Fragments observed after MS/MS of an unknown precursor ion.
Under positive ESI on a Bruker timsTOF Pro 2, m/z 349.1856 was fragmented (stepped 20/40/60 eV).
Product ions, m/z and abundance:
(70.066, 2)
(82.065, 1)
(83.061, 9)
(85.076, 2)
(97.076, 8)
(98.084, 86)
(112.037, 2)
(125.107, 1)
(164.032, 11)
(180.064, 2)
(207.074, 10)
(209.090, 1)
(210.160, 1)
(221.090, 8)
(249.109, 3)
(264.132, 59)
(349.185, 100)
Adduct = [M+H]+
Neutral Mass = 348.1773
Precursor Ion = C15H24F3N4O2+
Fragments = 264.132 C11H17F3N3O+; 221.090 C9H12F3N2O+; 207.074 C8H10F3N2O+; 164.032 C6H5F3NO+; 98.084 C5H10N2+; 97.076 C5H9N2+; 83.061 C4H7N2+
Diagnostic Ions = 70.066 = pyrrolinium (proline/pyrrolidine immonium)
Formula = C15H23F3N4O2
Rdbe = 5
Groups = amide; lactam; tertiary amine; piperazine; trifluoromethyl
Name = N-cyclopropyl-2-{4-[2-oxo-1-(2,2,2-trifluoroethyl)pyrrolidin-3-yl]piperazin-1-yl}acetamide
Smiles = FC(F)(F)CN1CCC(N2CCN(CC(=O)NC3CC3)CC2)C1=O
